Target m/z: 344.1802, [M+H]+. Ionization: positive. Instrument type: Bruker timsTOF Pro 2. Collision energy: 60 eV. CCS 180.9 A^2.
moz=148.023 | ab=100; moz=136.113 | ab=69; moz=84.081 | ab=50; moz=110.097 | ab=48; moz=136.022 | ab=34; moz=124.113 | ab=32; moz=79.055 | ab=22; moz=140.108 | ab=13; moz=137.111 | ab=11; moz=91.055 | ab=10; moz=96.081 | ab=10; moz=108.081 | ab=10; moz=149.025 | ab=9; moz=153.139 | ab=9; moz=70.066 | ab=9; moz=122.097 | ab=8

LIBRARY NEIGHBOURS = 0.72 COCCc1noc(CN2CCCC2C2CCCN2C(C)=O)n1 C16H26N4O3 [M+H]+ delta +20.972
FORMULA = C19H25N3OS
FRAGMENTS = 148.023 C8H6NS+, 136.113 C9H14N+, 136.022 C7H6NS+, 110.097 C7H12N+, 84.081 C5H10N+
SMILES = CCC(=O)N1CCCC1C1CCCN1Cc1nc2ccccc2s1
NAME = 1-{1'-[(1,3-benzothiazol-2-yl)methyl]-[2,2'-bipyrrolidin]-1-yl}propan-1-one
